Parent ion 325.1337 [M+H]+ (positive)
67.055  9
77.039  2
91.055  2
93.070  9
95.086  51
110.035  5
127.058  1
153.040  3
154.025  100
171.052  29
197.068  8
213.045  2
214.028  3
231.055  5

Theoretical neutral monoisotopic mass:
324.1256
Which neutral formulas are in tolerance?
C14H20N4O3S (+2.5 ppm), C13H23Cl2FN4 (-6.0 ppm), C19H20N2OS (-9.9 ppm); 49 CHNOPSFCl formulas within 10 ppm
What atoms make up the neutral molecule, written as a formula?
C14H20N4O3S
Loss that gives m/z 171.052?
C9H14S
Notes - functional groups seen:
amide; nitro; thioether; pyrazole
Identify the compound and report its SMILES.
[N+](=O)([O-])c1c(C(=O)N2CCSC3(CCCCC3)C2)n[nH]c1C
MS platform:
Bruker timsTOF Pro 2
Which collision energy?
40 eV
Collision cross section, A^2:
173.4
